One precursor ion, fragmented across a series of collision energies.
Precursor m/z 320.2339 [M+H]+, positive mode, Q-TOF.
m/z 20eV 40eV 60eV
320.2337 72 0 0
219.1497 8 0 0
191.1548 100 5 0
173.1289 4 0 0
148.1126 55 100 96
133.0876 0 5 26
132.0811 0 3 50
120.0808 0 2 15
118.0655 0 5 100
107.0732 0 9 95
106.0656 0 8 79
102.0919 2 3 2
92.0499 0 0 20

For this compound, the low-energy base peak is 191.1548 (C12H19N2+) and the high-energy base peak is 118.0655 (C8H8N+).
Annotated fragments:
191.1548 C12H19N2+, 148.1126 C10H14N+, 133.0876 C9H11N+, 132.0811 C9H10N+, 120.0808 C8H10N+, 118.0655 C8H8N+, 107.0732 C7H9N+, 106.0656 C7H8N+
Elemental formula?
C18H29N3O2
In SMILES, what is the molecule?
Cc1cccnc1C(NC(C)C(=O)NCC1CCCO1)C(C)C
Molecule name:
2-{[2-methyl-1-(3-methylpyridin-2-yl)propyl]amino}-N-[(oxolan-2-yl)methyl]propanamide
